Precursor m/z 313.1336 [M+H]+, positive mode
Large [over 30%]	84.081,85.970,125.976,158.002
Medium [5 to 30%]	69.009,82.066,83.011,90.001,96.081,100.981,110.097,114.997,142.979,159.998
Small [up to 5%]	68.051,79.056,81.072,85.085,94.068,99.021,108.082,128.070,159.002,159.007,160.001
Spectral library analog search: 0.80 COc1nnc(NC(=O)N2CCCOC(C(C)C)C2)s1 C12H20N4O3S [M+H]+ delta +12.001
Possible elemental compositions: C13H20N4O3S (+2.3 ppm), C18H17FN2O2 (-3.5 ppm), C15H21ClN2O3 (+7.2 ppm), C8H18F2N8OS (-9.3 ppm); 40 CHNOPSFCl formulas within 10 ppm
Suggest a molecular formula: C13H20N4O3S
Q: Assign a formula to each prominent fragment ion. 158.002 C4H4N3O2S+; 125.976 C3N3OS+; 84.081 C5H10N+
Which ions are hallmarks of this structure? 84.081 = tetrahydropyridinium (piperidine type)
Give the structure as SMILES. COc1nnc(NC(=O)N2CCC(OC3CCC3)CC2)s1
Instrument: Bruker timsTOF Pro 2
Collision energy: 60 eV
CCS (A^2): 178.1
